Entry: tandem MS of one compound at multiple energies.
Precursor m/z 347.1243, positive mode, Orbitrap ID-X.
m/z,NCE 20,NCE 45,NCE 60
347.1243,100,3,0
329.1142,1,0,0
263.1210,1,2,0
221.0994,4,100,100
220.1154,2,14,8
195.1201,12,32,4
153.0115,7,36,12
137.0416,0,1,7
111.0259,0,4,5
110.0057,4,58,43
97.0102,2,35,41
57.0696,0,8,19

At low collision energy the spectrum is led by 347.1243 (C18H23N2OS2+); at high energy, 221.0994 (C13H17OS+) takes over.
Adduct: [M+H]+
Fragments: 221.0994 C13H17OS+, 220.1154 C13H18NS+, 195.1201 C12H19S+, 153.0115 C6H5N2OS+, 110.0057 C5H4NS+, 97.0102 C5H5S+, 57.0696 C4H9+
Formula: C18H22N2OS2
Smiles: s1cccc1C=NNC(=O)c1csc2c1CCC(C(C)(C)C)C2
